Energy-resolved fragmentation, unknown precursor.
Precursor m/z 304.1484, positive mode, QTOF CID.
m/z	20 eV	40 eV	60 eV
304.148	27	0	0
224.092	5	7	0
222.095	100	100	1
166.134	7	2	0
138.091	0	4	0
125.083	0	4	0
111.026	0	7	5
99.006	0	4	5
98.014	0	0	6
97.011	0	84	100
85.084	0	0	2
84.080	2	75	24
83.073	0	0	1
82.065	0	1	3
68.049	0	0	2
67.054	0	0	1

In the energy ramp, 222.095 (C12H16NOS+) starts as the base peak and 97.011 (C5H5S+) ends as it.
ADDUCT	[M+H]+
FRAGMENTS	222.095 C12H16NOS+, 97.011 C5H5S+, 84.080 C5H10N+
FORMULA	C16H21N3OS
SMILES	O=C(CCc1ccsc1)N1CCCC1Cn1cc(C)cn1
